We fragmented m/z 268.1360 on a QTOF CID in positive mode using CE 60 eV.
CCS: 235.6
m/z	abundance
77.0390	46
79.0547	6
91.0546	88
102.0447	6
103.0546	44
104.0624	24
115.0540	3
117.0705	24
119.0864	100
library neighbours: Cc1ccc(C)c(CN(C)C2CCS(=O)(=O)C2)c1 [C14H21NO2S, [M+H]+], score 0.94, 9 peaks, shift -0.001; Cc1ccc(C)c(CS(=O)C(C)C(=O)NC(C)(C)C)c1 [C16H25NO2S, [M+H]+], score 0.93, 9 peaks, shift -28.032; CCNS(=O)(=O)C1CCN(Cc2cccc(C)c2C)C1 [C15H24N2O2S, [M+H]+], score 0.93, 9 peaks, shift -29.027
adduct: [M+H]+
formula: C14H21NO2S
fragments: 119.0864 C9H11+, 117.0705 C9H9+, 103.0546 C8H7+, 91.0546 C7H7+, 77.0390 C6H5+
groups: amide; benzene ring
smiles: CCCNC(=O)CS(=O)Cc1cc(C)ccc1C
